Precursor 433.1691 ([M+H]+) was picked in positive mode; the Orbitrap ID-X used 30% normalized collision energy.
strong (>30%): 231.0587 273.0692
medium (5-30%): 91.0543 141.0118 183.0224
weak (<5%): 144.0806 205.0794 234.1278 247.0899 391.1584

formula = C24H24N4O2S
fragments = 273.0692 C14H13N2O2S+, 231.0587 C12H11N2OS+, 183.0224 C7H7N2O2S+, 141.0118 C5H5N2OS+, 91.0543 C7H7+
smiles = CC(=O)N(Cc1ccccc1)c1nc(C)c(C(=O)NCCc2c[nH]c3ccccc23)s1
